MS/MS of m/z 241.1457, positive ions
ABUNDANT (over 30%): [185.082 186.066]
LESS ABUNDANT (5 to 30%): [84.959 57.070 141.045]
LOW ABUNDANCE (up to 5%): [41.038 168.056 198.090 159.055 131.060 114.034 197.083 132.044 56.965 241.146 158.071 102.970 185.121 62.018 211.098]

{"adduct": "[M+H]+", "candidate_formulas": "C11H17FN4O (-0.9 ppm), C13H21ClN2 (-3.8 ppm), C14H16N4 (+3.9 ppm), C10H21FO5 (+4.7 ppm)", "formula": "C14H16N4", "precursor_ion": "C14H17N4+", "fragments": "198.090 C11H10N4+, 185.082 C10H9N4+, 168.056 C10H6N3+, 57.070 C4H9+, 41.038 C3H5+", "rdbe": "9", "smiles": "c12ccccc1c1c(ncn1CC(C)C)c(N)n2", "name": "Imiquimod", "instrument": "Orbitrap ID-X", "collision_energy": "NCE 60"}
